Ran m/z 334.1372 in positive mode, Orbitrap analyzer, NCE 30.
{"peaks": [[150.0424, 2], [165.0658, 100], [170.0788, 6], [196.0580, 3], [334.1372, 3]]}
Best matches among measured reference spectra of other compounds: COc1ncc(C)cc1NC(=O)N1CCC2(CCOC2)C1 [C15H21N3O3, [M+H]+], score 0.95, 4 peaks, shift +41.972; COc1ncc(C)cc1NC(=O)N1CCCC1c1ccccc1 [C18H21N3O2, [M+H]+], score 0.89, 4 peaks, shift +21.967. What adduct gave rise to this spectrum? [M+H]+. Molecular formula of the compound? C14H18F3N3O3. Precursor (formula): C14H19F3N3O3+. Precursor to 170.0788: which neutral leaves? C8H8N2O2. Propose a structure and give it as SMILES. COc1ncc(C)cc1NC(=O)N1CCC(O)(C(F)(F)F)CC1.
